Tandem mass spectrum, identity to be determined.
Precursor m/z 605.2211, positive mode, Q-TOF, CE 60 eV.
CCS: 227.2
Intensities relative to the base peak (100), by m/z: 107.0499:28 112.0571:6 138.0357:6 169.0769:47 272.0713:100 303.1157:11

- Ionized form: [2M+H]+
- For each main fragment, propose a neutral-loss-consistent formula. 272.0713 C15H11FNO3+; 169.0769 C8H10FN2O+
- Formula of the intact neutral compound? C16H15FN2O3
- Total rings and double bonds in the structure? 10
- Groups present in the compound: amide; phenol; benzene ring; aryl fluoride
- Molecular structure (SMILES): CNC(=O)c1cc(NC(=O)Cc2cccc(O)c2)ccc1F
- Any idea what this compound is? 2-fluoro-5-[2-(3-hydroxyphenyl)acetamido]-N-methylbenzamide
